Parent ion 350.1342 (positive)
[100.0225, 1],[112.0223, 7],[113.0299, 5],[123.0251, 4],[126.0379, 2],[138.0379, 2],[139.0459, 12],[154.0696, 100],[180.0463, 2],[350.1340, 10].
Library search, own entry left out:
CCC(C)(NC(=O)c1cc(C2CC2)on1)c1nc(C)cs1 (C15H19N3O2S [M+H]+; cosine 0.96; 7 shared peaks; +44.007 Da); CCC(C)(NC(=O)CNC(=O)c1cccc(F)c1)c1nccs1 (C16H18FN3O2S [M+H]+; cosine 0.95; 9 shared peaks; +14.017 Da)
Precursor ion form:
[M+H]+
Determine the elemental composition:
C17H20FN3O2S
Label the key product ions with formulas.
123.0251 C7H4FO+
Enter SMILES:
CCC(C)(NC(=O)CNC(=O)c1cccc(F)c1)c1nc(C)cs1
MS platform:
Bruker timsTOF Pro 2
Energy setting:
stepped 20/40/60 eV
Collision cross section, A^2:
177.7
